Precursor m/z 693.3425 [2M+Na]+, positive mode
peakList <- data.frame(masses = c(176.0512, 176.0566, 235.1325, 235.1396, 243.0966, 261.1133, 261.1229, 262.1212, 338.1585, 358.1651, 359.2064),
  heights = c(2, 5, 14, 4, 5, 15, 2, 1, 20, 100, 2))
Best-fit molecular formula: C16H22FN5O2
Which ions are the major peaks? 358.1651 C16H22FN5NaO2+; 338.1585 C16H21N5NaO2+
Note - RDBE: 8
Identify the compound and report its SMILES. C1C(F)CC(CNC(=O)NCc2ccoc2)N1Cc1ccnn1C
MS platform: Bruker timsTOF Pro 2
Collision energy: 60 eV
CCS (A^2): 252.8
